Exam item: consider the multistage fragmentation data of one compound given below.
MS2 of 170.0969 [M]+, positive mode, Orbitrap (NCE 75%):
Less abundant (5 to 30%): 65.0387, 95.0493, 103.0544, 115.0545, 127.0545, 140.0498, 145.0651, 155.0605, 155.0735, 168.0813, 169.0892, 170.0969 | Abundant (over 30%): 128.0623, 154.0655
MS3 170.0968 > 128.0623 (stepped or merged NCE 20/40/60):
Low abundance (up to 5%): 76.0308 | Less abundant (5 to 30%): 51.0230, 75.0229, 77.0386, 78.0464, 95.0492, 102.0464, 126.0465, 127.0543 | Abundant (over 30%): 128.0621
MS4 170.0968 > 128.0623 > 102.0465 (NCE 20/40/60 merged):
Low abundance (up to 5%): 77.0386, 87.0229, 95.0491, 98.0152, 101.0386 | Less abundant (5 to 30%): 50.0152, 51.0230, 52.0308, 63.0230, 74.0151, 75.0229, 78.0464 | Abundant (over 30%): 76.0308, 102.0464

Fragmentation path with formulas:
C12H12N+ -(C2H4N)-> C10H8+ -(C2H2)-> C8H6+
formula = C12H12N+
name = Cyperquat
smiles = C[n+]1ccc(-c2ccccc2)cc1
